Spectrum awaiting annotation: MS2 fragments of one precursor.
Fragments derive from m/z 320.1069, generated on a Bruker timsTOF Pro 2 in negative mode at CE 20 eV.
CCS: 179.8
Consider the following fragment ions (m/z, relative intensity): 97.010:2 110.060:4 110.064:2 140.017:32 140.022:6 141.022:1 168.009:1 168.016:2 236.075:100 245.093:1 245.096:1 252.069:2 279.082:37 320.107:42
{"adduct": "[M-H]-", "neutral_mass": "321.1147", "precursor_ion": "C15H18N3O3S-", "fragments": "279.082 C13H15N2O3S-; 236.075 C12H14NO2S-; 140.017 C6H6NOS-; 110.060 C6H8NO-", "neutral_losses": "C2H3N (acetonitrile) to 279.082", "formula": "C15H19N3O3S", "rdbe": "8", "groups": "amide, thiophene", "smiles": "Cc1noc(C(NC(=O)c2cscc2C)C2CCOCC2)n1"}
